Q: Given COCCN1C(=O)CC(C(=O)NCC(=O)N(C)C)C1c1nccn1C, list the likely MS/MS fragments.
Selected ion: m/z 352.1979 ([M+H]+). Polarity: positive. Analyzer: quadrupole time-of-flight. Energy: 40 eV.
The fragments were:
1) (83.0608;24) = C4H7N2+
2) (112.0765;5) = C6H10NO+
3) (119.0606;11) = C7H7N2+
4) (121.0765;20) = C7H9N2+
5) (136.0874;7) = C7H10N3+
6) (147.0558;13) = C8H7N2O+
7) (149.0716;27) = C8H9N2O+
8) (168.0664;100) = C8H10NO3+
9) (168.1139;7) = C8H14N3O+
10) (175.0509;23) = C9H7N2O2+
11) (176.0827;4) = C9H10N3O+
12) (190.0982;20) = C10H12N3O+
13) (192.1141;11) = C10H14N3O+
14) (204.0774;23) = C10H10N3O2+
15) (218.0930;11) = C11H12N3O2+
16) (222.1250;16) = C11H16N3O2+
17) (224.1395;5) = C11H18N3O2+
18) (247.1201;51) = C12H15N4O2+
19) (250.1197;35) = C12H16N3O3+
20) (279.1466;11) = C13H19N4O3+
Ion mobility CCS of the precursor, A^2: 182.7
